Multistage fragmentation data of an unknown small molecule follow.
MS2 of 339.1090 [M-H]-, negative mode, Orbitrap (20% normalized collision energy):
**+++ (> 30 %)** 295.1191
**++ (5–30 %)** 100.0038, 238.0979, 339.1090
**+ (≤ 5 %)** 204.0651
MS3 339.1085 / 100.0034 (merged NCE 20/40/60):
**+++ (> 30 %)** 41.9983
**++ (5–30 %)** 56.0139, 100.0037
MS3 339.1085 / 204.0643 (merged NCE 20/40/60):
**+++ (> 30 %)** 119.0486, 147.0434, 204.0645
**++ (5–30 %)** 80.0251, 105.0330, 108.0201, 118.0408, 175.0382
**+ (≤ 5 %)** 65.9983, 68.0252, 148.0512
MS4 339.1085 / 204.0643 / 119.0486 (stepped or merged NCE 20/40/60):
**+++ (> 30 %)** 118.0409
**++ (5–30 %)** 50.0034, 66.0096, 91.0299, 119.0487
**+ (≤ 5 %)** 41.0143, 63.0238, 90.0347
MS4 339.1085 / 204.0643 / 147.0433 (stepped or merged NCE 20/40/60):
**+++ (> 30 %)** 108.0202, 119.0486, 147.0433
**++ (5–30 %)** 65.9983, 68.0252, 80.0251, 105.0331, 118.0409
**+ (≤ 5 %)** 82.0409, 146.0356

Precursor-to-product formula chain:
C17H15N4O4-, minus C14H13N3O gives C3H2NO3-
C17H15N4O4-, minus C8H7O2 gives C9H8N4O2-, minus C3H3NO2 gives C6H5N3-
C17H15N4O4-, minus C8H7O2 gives C9H8N4O2-, minus C2H3NO gives C7H5N3O-
MolecularFormula: C17H16N4O4. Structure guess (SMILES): O=C(O)CNC(=O)c1c(=O)cc(CCc2ccccc2)n2[nH]cnc12. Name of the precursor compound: Enarodustat.
